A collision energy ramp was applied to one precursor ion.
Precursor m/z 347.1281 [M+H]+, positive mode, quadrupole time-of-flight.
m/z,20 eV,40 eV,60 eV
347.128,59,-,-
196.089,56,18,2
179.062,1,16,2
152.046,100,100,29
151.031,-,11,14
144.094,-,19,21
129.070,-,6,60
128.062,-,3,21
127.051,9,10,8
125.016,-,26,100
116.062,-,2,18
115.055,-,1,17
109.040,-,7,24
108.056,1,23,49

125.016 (C7H6Cl+) becomes the base peak at high energy, while 152.046 (C6H6N3O2+) holds that role at low energy.
- Which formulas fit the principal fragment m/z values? 196.089 C11H15ClN+, 179.062 C11H12Cl+, 152.046 C6H6N3O2+, 151.031 C9H8Cl+, 144.094 C11H12+, 129.070 C10H9+, 128.062 C10H8+, 125.016 C7H6Cl+
- Elemental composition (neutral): C17H19ClN4O2
- Tentative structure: c1cc(Cl)ccc1C1CCN(C(=O)Nc2ccnc(OC)n2)CC1
